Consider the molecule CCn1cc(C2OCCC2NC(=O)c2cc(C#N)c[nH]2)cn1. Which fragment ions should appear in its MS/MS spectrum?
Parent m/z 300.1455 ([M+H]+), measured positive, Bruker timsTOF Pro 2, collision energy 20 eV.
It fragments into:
86.061:11[C4H8NO+] 97.076:4[C5H9N2+] 152.118:2[C8H14N3+] 164.119:5[C9H14N3+] 165.101:10[C9H13N2O+] 182.130:100[C9H16N3O+] 183.128:4 204.077:18[C10H10N3O2+] 282.136:2[C15H16N5O+] 300.144:17[C15H18N5O2+]
